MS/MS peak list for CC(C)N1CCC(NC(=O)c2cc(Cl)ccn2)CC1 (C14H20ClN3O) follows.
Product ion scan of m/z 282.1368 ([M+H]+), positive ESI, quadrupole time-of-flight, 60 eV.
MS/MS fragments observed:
strong (>30%): 111.995 [C5H3ClN+] 84.081 [C5H10N+]
medium (5-30%): 82.065 [C5H8N+] 126.128 [C8H16N+] 67.054 [C5H7+] 76.017 [C5H2N+] 139.006 [C6H4ClN2+]
Ion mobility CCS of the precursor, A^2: 165.3
